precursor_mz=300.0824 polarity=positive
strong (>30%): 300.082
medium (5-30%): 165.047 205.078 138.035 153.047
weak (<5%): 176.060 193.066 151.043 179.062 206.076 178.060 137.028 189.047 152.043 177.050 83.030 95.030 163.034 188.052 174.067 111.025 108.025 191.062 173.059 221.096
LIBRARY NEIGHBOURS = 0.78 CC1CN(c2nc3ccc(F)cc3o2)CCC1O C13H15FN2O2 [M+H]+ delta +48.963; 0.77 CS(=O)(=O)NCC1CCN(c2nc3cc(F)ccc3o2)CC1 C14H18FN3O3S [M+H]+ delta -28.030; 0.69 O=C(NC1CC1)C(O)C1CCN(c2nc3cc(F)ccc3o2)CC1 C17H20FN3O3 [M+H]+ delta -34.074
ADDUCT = [M+H]+
CANDIDATE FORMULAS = C8H13F3N5O2P (-2.6 ppm), C12H14FN3O3S (+3.8 ppm), C9H18NO8P (-6.3 ppm); 50 CHNOPSFCl formulas within 10 ppm
FORMULA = C12H14FN3O3S
SMILES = CS(=O)(=O)NC1CCN(c2nc3c(F)cccc3o2)C1
INSTRUMENT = Bruker timsTOF Pro 2
COLLISION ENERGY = 20/40/60 eV combined
CCS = 160.3
